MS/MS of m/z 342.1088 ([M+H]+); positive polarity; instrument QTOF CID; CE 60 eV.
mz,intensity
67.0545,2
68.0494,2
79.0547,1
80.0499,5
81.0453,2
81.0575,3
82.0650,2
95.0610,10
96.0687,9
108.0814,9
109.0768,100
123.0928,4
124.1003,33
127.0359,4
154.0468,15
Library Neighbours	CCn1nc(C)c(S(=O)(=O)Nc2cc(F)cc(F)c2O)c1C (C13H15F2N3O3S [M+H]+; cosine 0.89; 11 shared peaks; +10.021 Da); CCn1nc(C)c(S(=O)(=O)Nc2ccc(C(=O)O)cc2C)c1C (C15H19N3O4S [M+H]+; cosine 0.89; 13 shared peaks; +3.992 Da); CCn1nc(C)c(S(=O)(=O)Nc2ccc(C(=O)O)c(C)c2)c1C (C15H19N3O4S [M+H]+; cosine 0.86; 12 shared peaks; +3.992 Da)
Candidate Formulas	C15H17F2N3O2S (+1.7 ppm), C9H19F4N3O4S (-5.0 ppm), C8H20ClF3N5O2P (+5.9 ppm); 79 CHNOPSFCl formulas within 10 ppm
Formula	C15H17F2N3O2S
Fragments	154.0468 C8H6F2N+, 124.1003 C7H12N2+, 96.0687 C5H8N2+
Groups	aniline nitrogen; sulfonamide; benzene ring; pyrazole; aryl fluoride
Smiles	CCn1nc(C)c(S(=O)(=O)N2CCc3c(F)cc(F)cc32)c1C
Name	1-[(1-ethyl-3,5-dimethyl-1H-pyrazol-4-yl)sulfonyl]-4,6-difluoro-2,3-dihydro-1H-indole
